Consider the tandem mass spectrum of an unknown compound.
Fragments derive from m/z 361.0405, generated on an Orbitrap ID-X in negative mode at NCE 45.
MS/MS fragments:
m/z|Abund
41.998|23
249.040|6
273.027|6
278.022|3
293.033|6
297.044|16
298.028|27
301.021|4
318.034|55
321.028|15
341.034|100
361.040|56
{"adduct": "[M-H]-", "formula": "C15H8F6N2O2", "smiles": "O=c1[nH]c2cc(C(F)(F)F)ccc2n1-c1cc(C(F)(F)F)ccc1O"}
